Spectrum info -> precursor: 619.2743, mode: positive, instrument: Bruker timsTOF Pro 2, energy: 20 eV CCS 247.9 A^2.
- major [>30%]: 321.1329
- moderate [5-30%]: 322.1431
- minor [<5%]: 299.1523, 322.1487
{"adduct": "[2M+Na]+", "neutral_mass": "298.1430", "formula": "C16H18N4O2", "precursor_ion": "C32H36N8NaO4+"}
